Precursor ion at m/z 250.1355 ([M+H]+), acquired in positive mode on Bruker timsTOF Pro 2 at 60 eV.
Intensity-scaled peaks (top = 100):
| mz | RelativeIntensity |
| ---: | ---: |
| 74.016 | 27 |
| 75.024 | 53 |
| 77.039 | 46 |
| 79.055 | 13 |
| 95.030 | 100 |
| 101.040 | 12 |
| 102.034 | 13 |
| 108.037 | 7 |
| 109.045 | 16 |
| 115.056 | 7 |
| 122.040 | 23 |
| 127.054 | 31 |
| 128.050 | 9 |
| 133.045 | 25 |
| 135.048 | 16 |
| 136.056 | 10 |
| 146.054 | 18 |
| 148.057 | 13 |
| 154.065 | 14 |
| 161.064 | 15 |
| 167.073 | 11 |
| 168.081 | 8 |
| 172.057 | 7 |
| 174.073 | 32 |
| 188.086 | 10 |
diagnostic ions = 109.045 = fluorobenzyl
formula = C13H16FN3O
smiles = CCC(C)(O)Cc1cn(-c2ccccc2F)nn1
